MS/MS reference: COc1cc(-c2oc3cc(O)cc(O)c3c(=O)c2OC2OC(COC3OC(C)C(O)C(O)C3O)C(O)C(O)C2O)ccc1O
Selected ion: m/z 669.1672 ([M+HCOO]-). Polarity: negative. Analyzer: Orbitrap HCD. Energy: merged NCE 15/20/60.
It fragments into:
mz,intensity,formula
299.0186,999,C15H7O7-
300.0263,821,C15H8O7-
315.0499,614,C16H11O7-
314.0421,492,C16H10O7-
271.0236,450,C14H7O6-
623.1619,270,C28H31O16-
243.0287,259,
255.0287,149,C14H7O5-
